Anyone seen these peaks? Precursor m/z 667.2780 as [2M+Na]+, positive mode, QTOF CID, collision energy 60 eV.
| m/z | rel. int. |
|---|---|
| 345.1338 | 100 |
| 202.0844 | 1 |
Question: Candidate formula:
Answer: C15H19FN4O3
